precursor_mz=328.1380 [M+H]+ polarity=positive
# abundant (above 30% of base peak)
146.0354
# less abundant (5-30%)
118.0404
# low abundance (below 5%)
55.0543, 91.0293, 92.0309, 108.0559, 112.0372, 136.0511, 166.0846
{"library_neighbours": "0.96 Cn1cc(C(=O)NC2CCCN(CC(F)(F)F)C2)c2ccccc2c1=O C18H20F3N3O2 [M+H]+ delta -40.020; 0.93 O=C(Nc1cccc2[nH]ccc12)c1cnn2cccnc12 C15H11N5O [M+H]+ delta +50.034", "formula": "C14H16F3N5O", "smiles": "O=C(NC1CCN(CC(F)(F)F)CC1)c1cnn2ccncc12", "instrument": "Orbitrap ID-X", "collision_energy": "NCE 60"}
